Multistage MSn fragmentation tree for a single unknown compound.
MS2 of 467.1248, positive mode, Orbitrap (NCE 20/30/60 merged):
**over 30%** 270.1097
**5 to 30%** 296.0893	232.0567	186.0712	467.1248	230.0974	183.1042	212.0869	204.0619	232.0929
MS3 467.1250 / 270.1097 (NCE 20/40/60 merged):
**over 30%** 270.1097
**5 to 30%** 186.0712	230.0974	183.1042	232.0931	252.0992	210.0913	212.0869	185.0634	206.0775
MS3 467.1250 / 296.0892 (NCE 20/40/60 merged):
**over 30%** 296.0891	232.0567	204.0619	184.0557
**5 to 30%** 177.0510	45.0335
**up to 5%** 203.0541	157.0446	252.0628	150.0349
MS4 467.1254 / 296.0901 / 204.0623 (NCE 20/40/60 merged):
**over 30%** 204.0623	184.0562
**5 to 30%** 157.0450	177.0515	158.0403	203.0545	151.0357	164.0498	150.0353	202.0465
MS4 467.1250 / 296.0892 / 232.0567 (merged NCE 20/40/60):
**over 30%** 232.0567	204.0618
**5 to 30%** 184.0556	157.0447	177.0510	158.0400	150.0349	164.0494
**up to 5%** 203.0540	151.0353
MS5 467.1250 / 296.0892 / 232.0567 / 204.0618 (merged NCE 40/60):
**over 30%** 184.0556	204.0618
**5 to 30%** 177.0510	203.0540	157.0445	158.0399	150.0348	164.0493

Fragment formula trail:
C22H22F3N2O4S+, minus C8H7NO3S gives C14H15F3NO+
C22H22F3N2O4S+, minus C7H9NO2S gives C15H13F3NO2+, minus C2H5FO gives C13H8F2NO+, minus CO gives C12H8F2N+
{"adduct": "[M+H]+", "formula": "C22H21F3N2O4S", "class": "Anilides", "name": "Esaxerenone", "smiles": "Cc1c(C(=O)Nc2ccc(S(C)(=O)=O)cc2)cn(CCO)c1-c1ccccc1C(F)(F)F"}
